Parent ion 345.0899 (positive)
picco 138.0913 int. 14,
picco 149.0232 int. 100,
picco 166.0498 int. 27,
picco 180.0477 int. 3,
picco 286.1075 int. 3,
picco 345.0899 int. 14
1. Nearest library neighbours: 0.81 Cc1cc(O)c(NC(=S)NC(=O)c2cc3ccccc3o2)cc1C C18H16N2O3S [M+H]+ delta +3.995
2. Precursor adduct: [M+H]+
3. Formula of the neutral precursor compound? C17H16N2O4S
4. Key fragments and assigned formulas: 166.0498 C8H8NO3+; 149.0232 C8H5O3+; 138.0913 C8H12NO+
5. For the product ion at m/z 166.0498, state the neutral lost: C9H9NOS
6. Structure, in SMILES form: Cc1cc(C)c(O)c(NC(=S)NC(=O)c2ccc3c(c2)OCO3)c1
7. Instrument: Orbitrap ID-X
8. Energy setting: 15% (normalized)
